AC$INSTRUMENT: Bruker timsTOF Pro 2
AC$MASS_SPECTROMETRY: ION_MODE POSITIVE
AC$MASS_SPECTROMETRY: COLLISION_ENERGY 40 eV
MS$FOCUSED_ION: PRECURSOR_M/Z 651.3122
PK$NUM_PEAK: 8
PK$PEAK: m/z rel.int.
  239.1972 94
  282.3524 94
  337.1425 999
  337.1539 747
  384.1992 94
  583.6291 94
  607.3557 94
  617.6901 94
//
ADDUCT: [2M+Na]+
FORMULA: C18H22N2O3
